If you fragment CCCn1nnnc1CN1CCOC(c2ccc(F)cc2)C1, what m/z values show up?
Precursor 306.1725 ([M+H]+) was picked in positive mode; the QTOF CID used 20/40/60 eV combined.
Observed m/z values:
103.057:0.06; 109.046:0.14 (C7H6F+); 115.059:0.07; 121.030:0.04 (C7H4FN+); 136.055:0.05 (C8H7FN+); 164.089:0.11; 194.098:1.00 (C11H13FNO+)
CCS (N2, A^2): 176.7
